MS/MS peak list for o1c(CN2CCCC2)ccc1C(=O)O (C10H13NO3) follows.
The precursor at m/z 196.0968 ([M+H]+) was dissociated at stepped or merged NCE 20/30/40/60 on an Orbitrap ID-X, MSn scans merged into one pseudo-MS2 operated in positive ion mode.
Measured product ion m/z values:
50.0151 0.07, 51.0229 0.79, 53.0385 0.10, 69.0333 0.15, 70.0648 0.08, 79.0176 0.78, 81.0332 0.11, 86.0034 0.11, 97.0283 0.42, 106.9997 0.05, 125.0231 1.00, 196.0967 0.28.
